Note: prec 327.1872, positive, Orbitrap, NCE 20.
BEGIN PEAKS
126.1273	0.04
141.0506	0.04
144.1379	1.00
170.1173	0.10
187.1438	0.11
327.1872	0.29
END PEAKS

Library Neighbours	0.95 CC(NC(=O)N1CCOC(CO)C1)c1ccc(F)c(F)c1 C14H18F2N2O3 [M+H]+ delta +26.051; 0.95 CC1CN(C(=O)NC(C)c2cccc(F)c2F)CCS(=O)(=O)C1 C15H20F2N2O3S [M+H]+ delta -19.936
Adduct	[M+H]+
Neutral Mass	326.1806
Candidate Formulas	C17H24F2N2O2 (-2.0 ppm), C18H28FO2P (-3.6 ppm), C10H24F2N8S (-4.1 ppm); 15 CHNOPSFCl formulas within 5 ppm
Formula	C17H24F2N2O2
Rdbe	6
Groups	alcohol; urea; benzene ring; piperidine; aryl fluoride
Smiles	CCC1(CO)CCN(C(=O)NC(C)c2ccc(F)cc2F)CC1
